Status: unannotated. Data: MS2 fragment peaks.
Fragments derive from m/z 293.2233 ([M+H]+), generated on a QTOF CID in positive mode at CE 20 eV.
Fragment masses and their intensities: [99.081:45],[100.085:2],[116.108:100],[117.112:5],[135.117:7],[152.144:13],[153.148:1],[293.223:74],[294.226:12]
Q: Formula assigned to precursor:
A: C17H29N2O2+
Q: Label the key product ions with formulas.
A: 152.144 C10H18N+; 135.117 C10H15+; 116.108 C6H14NO+; 99.081 C6H11O+
Q: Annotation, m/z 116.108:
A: C6H14NO+
Q: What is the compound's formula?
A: C17H28N2O2
Q: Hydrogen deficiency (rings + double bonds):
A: 5
Q: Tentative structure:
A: O=C(NCC1CCOCC1)NC1CC2CC1C1CCCC21
Q: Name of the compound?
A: 1-[(oxan-4-yl)methyl]-3-{tricyclo[5.2.1.0,2,6]decan-8-yl}urea
